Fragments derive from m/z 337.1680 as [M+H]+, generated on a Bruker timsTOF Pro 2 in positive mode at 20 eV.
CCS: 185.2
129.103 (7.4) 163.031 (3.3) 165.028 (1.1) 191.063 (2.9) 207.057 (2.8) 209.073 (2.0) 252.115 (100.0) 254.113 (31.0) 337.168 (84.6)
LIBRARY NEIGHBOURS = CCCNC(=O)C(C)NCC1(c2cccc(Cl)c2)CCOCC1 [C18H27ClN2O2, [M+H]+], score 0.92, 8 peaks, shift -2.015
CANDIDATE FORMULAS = C18H25ClN2O2 (+0.8 ppm), C11H22ClFN8O (+5.4 ppm), C24H20N2 (-5.7 ppm), C13H25FN4O3S (-7.2 ppm), C14H29N2O3PS (-8.7 ppm); 42 CHNOPSFCl formulas within 10 ppm
FORMULA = C18H25ClN2O2
PRECURSOR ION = C18H26ClN2O2+
FRAGMENTS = 252.115 C14H19ClNO+, 163.031 C10H8Cl+, 129.103 C6H13N2O+
SMILES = CC(NCC1(c2cccc(Cl)c2)CCOCC1)C(=O)NC1CC1
